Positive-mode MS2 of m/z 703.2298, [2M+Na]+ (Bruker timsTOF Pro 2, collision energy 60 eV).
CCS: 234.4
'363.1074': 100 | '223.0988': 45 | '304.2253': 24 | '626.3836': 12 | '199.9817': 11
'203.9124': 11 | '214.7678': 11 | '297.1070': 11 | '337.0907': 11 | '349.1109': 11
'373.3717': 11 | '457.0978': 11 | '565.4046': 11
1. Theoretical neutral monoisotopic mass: 340.1190
2. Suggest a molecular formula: C16H21ClN2O4
3. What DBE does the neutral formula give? 7
4. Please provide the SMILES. COCC1(C(N)=O)CCCN1C(=O)COc1ccc(Cl)cc1C
5. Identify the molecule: 1-[2-(4-chloro-2-methylphenoxy)acetyl]-2-(methoxymethyl)pyrrolidine-2-carboxamide
